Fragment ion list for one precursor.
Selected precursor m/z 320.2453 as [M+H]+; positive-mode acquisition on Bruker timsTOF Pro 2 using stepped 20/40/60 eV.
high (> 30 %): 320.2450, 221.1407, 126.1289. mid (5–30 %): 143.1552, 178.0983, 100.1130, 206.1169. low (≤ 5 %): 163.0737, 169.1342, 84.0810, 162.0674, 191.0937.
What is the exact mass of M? 319.2372. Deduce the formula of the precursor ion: C17H30N5O+. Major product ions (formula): 221.1407 C11H17N4O+, 143.1552 C8H19N2+, 126.1289 C8H16N+. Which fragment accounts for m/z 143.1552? C8H19N2+. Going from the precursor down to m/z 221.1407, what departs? C6H13N. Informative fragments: 84.0810 = tetrahydropyridinium (piperidine type). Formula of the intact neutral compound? C17H29N5O. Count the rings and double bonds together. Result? 6. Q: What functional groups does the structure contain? tertiary amine; urea; piperidine; pyrimidine. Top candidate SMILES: CC1CCN(CCNC(=O)Nc2cnc(C(C)(C)C)nc2)CC1.
